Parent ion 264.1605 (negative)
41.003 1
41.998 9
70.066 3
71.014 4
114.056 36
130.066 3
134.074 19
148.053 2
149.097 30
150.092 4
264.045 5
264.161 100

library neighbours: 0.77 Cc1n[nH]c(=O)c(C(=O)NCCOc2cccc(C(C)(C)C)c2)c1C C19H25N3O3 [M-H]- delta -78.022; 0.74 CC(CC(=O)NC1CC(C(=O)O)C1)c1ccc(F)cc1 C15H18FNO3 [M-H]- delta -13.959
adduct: [M-H]-
candidate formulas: C15H23NO3 (-0.1 ppm), C13H25F2NS (+0.8 ppm), C8H23N7OS (-2.7 ppm), C12H24FNO4 (-4.4 ppm); 6 CHNOPSFCl formulas within 5 ppm
formula: C15H23NO3
diagnostic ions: 41.998 = cyanate
smiles: CC(C)=CC1C(C(=O)NC2CC(C(=O)O)C2)C1(C)C
instrument: Orbitrap ID-X, MSn scans merged into one pseudo-MS2
collision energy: stepped or merged NCE 20/30/40/45/60
